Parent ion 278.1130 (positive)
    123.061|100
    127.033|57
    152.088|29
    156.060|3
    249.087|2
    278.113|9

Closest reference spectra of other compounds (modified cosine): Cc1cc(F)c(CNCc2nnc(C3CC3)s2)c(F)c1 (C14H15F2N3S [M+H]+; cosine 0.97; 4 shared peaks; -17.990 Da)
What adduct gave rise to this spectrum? [M+H]+
Possible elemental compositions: C8H15F4N3O3 (+2.8 ppm), C14H16FN3S (+3.0 ppm), C11H14F3N3O2 (+6.9 ppm), C9H19N5OS2 (+9.5 ppm); 22 CHNOPSFCl formulas within 10 ppm
Anyone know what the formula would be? C14H16FN3S
Assign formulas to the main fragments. 156.060 C6H10N3S+, 152.088 C9H11FN+, 127.033 C5H7N2S+, 123.061 C8H8F+
Neutral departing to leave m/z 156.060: C8H7F
Groups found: secondary amine; benzene ring; aryl fluoride
Enter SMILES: n1nc(CNCc2ccc(C)c(F)c2)sc1C1CC1
MS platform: Bruker timsTOF Pro 2
CE: 20 eV
CCS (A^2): 163.2
